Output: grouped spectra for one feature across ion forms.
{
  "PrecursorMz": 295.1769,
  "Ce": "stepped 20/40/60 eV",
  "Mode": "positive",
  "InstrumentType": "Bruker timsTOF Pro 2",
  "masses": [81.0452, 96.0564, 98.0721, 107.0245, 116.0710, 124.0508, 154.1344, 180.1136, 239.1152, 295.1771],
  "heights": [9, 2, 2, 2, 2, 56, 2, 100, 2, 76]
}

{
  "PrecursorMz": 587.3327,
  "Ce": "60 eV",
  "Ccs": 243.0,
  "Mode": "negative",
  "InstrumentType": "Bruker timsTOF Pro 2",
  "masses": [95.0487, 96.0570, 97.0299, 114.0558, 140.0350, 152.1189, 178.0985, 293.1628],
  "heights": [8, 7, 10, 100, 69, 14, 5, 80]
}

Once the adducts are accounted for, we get 294.1696 from 295.1769 as [M+H]+, 294.1700 from 587.3327 as [2M-H]-.
Determine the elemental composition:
C14H22N4O3
Key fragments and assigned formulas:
from the [M+H]+ precursor, 180.1136 C9H14N3O+, 124.0508 C5H6N3O+, 81.0452 C4H5N2+
Resolved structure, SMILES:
CCCCn1ncc(NC(=O)NC2CC(C(=O)O)C2)c1C
